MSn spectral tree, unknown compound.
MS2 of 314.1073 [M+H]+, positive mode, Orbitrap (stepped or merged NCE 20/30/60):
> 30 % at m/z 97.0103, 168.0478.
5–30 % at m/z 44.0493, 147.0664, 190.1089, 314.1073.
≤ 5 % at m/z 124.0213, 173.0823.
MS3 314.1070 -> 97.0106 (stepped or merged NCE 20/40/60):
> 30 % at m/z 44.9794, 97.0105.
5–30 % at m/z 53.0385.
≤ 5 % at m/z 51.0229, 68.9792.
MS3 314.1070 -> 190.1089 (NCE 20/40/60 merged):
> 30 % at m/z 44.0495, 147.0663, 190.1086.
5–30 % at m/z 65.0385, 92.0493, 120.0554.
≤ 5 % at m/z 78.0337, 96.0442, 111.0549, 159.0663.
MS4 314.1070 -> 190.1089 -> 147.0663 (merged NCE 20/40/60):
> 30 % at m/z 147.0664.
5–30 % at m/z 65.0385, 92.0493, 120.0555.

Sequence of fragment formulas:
C15H16N5OS+ -(C10H11N5O)-> C5H5S+
C15H16N5OS+ -(C6H4OS)-> C9H12N5+ -(C2H5N)-> C7H7N4+
Best-fit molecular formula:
C15H15N5OS
Structural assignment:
O=C(Cc1ccsc1)NCCn1ccc(-c2cnccn2)n1
